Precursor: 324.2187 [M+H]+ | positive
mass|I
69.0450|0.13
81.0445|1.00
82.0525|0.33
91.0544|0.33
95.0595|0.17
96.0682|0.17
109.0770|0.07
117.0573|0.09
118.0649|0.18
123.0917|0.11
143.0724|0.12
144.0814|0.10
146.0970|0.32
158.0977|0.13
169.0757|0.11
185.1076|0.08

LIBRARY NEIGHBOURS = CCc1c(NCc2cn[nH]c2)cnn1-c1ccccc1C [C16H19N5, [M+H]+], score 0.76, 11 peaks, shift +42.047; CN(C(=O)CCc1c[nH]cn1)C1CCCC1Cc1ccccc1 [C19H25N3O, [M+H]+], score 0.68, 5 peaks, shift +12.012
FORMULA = C19H25N5
FRAGMENTS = 169.0757 C11H9N2+; 123.0917 C7H11N2+; 96.0682 C5H8N2+; 95.0595 C5H7N2+; 91.0544 C7H7+; 82.0525 C4H6N2+; 81.0445 C4H5N2+; 69.0450 C3H5N2+
RDBE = 10
SMILES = CCc1c(NCc2cncn2C(C)C)cnn1-c1ccccc1C
INSTRUMENT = Bruker timsTOF Pro 2
COLLISION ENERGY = 60 eV
CCS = 183.4
